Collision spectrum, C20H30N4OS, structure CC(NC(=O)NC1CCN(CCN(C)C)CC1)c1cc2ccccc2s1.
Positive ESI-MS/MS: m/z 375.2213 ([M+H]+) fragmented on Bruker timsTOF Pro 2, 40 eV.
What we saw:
pk 330.164 33 = C18H24N3OS+, pk 170.128 4 = C8H16N3O+, pk 163.039 5, pk 161.043 65 = C10H9S+, pk 153.103 100 = C8H13N2O+, pk 128.061 3, pk 127.123 11 = C7H15N2+, pk 127.086 5 = C6H11N2O+, pk 110.097 12 = C7H12N+, pk 72.081 44 = C4H10N+, pk 70.066 6 = C4H8N+
